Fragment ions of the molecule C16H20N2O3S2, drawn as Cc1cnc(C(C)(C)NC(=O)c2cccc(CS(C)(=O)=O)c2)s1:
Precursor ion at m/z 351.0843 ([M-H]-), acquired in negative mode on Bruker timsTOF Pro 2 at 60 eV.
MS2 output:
110.0119:59,
98.0075:999 = C4H4NS-,
82.9852:128,
81.9753:251 = C3NS-,
78.9857:409 = CH3O2S-,
64.0213:71,
64.0188:52 = C4H2N-
